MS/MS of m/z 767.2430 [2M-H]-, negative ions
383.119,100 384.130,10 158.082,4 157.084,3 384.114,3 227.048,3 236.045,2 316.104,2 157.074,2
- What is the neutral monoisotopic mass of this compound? 384.1256
- Molecular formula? C19H20N4O3S
- PRECURSOR_FORMULA: C38H39N8O6S2-
- Top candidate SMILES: O=S(=O)(NC1CCOC1c1cccnc1)c1cnn(Cc2ccccc2)c1
- What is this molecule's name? 1-benzyl-N-[(2R,3S)-2-(pyridin-3-yl)oxolan-3-yl]-1H-pyrazole-4-sulfonamide
- MS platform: Bruker timsTOF Pro 2
- Energy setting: stepped 20/40/60 eV
- Collision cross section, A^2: 260.1
